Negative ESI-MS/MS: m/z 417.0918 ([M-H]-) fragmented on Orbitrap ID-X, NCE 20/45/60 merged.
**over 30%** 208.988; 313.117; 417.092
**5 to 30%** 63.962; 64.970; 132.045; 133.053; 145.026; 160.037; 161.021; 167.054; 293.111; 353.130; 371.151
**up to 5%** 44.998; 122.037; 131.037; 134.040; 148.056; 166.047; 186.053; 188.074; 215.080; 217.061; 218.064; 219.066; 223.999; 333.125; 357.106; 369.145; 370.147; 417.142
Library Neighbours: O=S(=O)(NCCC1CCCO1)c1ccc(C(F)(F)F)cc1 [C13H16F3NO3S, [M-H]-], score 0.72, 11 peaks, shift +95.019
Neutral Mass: 418.0997
Formula: C18H21F3N2O2S2
Smiles: O=S(=O)(NCCN1CCC(c2cccs2)CC1)c1ccc(C(F)(F)F)cc1
